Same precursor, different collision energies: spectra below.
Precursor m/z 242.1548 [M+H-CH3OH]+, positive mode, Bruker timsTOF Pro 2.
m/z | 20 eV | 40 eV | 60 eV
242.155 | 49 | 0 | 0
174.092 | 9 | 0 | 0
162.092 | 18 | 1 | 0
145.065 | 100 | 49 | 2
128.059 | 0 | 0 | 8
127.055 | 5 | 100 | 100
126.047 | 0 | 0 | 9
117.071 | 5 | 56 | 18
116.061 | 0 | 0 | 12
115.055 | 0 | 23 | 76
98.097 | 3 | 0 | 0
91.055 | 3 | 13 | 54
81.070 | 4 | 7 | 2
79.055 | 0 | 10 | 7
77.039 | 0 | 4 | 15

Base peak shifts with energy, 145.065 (C10H9O+) first, then 127.055 (C10H7+) at the top of the ramp.
- Identify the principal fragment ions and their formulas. 162.092 C10H12NO+; 145.065 C10H9O+; 127.055 C10H7+; 117.071 C9H9+; 115.055 C9H7+; 91.055 C7H7+; 79.055 C6H7+; 77.039 C6H5+
- What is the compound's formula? C17H23NO2
- Connectivity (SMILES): COC1(CCNC(=O)C2CC2c2ccccc2)CCC1
- Compound: (1S,2S)-N-[2-(1-methoxycyclobutyl)ethyl]-2-phenylcyclopropane-1-carboxamide
